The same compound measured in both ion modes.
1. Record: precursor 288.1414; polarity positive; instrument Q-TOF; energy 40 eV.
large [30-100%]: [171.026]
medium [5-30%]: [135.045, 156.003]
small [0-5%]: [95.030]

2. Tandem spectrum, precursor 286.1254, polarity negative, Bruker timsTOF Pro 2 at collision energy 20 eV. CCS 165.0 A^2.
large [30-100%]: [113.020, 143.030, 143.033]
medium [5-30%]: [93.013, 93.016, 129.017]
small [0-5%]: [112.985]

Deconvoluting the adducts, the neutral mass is 287.1341 from 288.1414 as [M+H]+; 287.1327 from 286.1254 as [M-H]-.
Top-ranked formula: C14H19F2NO3. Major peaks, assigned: from the [M+H]+ precursor, 171.026 C8H5F2O2+, 156.003 C7H2F2O2+. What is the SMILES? COc1c(F)ccc(F)c1C(=O)NCCC(O)C(C)C.
